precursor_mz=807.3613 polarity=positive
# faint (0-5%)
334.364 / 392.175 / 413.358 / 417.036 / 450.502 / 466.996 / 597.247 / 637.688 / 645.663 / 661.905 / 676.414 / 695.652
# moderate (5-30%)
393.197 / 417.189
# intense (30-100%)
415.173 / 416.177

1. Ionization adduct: [2M+Na]+
2. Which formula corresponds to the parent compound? C22H24N4O3
3. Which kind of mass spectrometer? Bruker timsTOF Pro 2
4. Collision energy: 20/40/60 eV combined
5. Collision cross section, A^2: 271.5
